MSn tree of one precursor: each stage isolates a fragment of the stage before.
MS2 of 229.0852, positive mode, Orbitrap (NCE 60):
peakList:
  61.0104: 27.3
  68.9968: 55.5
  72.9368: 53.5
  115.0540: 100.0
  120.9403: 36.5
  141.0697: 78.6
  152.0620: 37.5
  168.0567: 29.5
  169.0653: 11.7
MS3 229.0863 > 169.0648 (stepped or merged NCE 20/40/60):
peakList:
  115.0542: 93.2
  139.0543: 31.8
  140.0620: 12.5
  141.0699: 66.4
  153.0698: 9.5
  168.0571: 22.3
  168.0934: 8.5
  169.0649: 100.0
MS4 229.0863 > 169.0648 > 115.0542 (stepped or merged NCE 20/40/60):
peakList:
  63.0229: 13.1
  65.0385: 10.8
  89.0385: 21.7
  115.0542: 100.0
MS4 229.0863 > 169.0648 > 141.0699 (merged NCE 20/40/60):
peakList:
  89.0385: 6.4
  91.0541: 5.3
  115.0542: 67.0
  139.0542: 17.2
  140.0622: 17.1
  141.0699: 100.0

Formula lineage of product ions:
C14H13O3+ -(C2H4O2)-> C12H9O+ -(C3H2O)-> C9H7+
C14H13O3+ -(C2H4O2)-> C12H9O+ -(CO)-> C11H9+
Question: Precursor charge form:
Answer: [M+H-H2O]+
Question: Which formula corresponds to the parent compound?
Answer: C14H14O4
Question: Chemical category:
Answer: Phenylpropanoids and polyketides / Kavalactones
Question: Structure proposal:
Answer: COC1=CC(=O)OC(C=Cc2ccccc2)C1O
Question: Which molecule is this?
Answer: (2S,3S)-3-hydroxy-4-methoxy-2-[(E)-2-phenylethenyl]-2,3-dihydropyran-6-one
